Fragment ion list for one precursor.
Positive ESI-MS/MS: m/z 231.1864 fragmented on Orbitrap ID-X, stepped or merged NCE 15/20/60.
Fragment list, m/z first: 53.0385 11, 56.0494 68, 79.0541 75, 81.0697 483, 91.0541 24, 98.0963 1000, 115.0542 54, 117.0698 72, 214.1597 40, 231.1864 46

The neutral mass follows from [M+H]+ as 231.1864 - 1.0073 = 230.1791 Da.
With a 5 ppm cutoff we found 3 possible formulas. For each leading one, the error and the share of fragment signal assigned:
C12H23FN2O -1.4 ppm, 85%
C15H22N2 +3.6 ppm, 100%
C14H27Cl -4.4 ppm, 0%
Given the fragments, C15H22N2 is the most plausible formula (+3.6 ppm; RDBE 6).
Subformula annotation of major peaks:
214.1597 C15H20N+, loss of ammonia (H3N)
117.0698 C9H9+, loss of C6H14N2
115.0542 C9H7+, loss of C6H16N2
98.0963 C6H12N+, loss of C9H11N
81.0697 C6H9+, loss of C9H14N2
79.0541 C6H7+, loss of C9H16N2
56.0494 C3H6N+, loss of C12H17N
Fragment-to-structure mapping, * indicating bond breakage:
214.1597 *C1CCC(NC2CC2c2ccccc2)CC1
117.0698 *C1CC1c1ccccc1
115.0542 *C1CC1c1ccccc1
98.0963 *C1CCC(N)CC1
Structure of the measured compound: Iadademstat, C15H22N2, NC1CCC(NC2CC2c2ccccc2)CC1.
